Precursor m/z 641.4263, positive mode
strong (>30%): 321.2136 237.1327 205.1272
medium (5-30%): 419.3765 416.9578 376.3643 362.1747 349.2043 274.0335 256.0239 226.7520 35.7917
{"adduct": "[2M+H]+", "formula": "C18H28N2O3", "instrument": "Bruker timsTOF Pro 2", "collision_energy": "40 eV", "ccs": "263.7"}
